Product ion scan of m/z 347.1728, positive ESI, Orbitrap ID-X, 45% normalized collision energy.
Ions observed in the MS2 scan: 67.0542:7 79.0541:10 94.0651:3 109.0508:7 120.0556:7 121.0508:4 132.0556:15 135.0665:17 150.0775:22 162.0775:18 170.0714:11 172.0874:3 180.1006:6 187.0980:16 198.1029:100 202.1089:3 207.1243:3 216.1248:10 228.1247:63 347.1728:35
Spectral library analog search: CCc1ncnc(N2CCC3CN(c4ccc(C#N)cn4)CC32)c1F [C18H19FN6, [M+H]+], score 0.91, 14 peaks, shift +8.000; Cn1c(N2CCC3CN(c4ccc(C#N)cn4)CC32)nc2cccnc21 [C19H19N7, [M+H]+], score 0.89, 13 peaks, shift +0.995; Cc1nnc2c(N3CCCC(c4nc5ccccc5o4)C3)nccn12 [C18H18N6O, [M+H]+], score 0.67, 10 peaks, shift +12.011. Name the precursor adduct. [M+H]+. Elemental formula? C18H18N8. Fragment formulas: 228.1247 C12H14N5+; 198.1029 C12H12N3+; 162.0775 C7H8N5+; 150.0775 C6H8N5+; 135.0665 C6H7N4+. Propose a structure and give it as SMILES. Cc1nnc2c(N3CCC4CN(c5ccc(C#N)cn5)CC43)nccn12.
